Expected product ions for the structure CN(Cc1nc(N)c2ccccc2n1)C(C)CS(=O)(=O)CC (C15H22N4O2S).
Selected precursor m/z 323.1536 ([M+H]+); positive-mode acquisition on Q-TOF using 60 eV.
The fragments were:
Large (above 30% of base peak): [119.0608; 129.0451; 146.0717; 158.0719; 159.0796]
Medium (5-30%): [102.0343; 131.0607; 143.0610; 155.0605; 157.0763; 172.0872; 173.0856; 174.1020; 184.0860; 185.0838; 215.1293]
